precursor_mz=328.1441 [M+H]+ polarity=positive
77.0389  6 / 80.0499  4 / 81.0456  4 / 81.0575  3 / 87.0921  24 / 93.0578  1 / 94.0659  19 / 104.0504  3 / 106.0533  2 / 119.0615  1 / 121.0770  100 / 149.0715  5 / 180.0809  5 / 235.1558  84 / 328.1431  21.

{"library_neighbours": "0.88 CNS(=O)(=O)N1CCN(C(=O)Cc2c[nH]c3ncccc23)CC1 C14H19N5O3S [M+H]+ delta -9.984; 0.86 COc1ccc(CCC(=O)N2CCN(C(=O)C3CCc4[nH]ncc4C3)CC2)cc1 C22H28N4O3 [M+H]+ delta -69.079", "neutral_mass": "327.1365", "formula": "C13H21N5O3S", "smiles": "CNS(=O)(=O)N1CCN(C(=O)C2CCc3cn[nH]c3C2)CC1", "name": "N-methyl-4-(4,5,6,7-tetrahydro-1H-indazole-6-carbonyl)piperazine-1-sulfonamide", "instrument": "Bruker timsTOF Pro 2", "collision_energy": "20/40/60 eV combined", "ccs": "165.3"}
